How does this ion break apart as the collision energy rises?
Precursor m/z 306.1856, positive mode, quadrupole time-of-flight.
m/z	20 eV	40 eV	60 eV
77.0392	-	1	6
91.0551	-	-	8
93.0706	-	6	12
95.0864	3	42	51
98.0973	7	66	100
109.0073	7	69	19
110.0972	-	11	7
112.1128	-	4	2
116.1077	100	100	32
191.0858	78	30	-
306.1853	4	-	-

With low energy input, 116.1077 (C6H14NO+) is the prominent product ion; with high energy input, 98.0973 (C6H12N+) is.
adduct: [M+H]+
fragments: 191.0858 C7H15N2O2S+; 116.1077 C6H14NO+; 110.0972 C7H12N+; 98.0973 C6H12N+; 95.0864 C7H11+; 93.0706 C7H9+
formula: C13H27N3O3S
smiles: CC1CN(S(=O)(=O)NC2CCCCC2CN)CC(C)O1
